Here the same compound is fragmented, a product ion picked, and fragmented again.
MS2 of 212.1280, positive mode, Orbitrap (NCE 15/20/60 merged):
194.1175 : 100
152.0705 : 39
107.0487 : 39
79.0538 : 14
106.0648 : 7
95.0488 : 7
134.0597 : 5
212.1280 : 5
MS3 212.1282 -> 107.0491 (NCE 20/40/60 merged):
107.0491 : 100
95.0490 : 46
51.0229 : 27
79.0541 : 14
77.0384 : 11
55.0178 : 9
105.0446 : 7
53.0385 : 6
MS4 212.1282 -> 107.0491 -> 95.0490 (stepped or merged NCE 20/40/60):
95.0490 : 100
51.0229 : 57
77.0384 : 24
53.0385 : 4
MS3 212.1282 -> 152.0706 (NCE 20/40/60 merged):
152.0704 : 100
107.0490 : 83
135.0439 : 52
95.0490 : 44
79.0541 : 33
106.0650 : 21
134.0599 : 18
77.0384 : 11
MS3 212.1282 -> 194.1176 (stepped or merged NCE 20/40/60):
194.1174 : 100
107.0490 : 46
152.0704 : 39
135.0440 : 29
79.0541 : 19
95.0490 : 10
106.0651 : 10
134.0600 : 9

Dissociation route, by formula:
C11H18NO3+ -(C4H11NO2)-> C7H7O+ -(C)-> C6H7O+
C11H18NO3+ -(C3H8O)-> C8H10NO2+
C11H18NO3+ -(H2O)-> C11H16NO2+
adduct	[M+H]+
formula	C11H17NO3
class	Benzenediols
smiles	OC(CNC(C)C)c1ccc(O)c(O)c1
name	Isoproterenol
